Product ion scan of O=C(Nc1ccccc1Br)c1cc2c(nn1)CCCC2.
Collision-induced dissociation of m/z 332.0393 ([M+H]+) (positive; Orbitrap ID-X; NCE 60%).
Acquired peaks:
No.	m/z	Intensity (%)	label
1	79.054	100	C6H7+
2	91.054	15
3	95.049	24
4	103.054	51
5	105.044	14	C6H5N2+
6	105.070	68
7	106.065	22
8	107.073	32
9	116.049	9	C8H6N+
10	118.065	11	C8H8N+
11	119.036	8	C7H5NO+
12	133.076	14	C8H9N2+
13	134.084	30	C8H10N2+
14	135.091	14	C8H11N2+
15	136.075	17
16	169.960	32	C6H5BrN+
